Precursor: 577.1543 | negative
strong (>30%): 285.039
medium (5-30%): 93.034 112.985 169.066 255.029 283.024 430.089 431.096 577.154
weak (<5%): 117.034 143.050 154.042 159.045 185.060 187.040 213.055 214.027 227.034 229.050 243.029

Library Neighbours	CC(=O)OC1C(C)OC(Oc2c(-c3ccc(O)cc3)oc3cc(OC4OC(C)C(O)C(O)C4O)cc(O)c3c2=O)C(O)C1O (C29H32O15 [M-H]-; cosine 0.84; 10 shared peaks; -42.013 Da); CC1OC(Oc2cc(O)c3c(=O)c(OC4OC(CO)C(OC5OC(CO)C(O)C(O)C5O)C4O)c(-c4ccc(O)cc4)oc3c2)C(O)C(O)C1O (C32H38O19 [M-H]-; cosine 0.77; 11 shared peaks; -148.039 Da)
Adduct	[M-H]-
Formula	C27H30O14
Fragments	431.096 C21H19O10-, 430.089 C21H18O10-, 285.039 C15H9O6-, 283.024 C15H7O6-, 255.029 C14H7O5-, 93.034 C6H5O-
Np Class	Shikimates and Phenylpropanoids; Flavonoids
Smiles	CC1OC(Oc2cc(O)c3c(=O)c(OC4OC(C)C(O)C(O)C4O)c(-c4ccc(O)cc4)oc3c2)C(O)C(O)C1O
Name	Kaempferitrin
Reported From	Arabidopsis thaliana, Chenopodiastrum murale, among others
Instrument	Orbitrap ID-X, MSn scans merged into one pseudo-MS2
Collision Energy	stepped or merged NCE 20/30/40/60
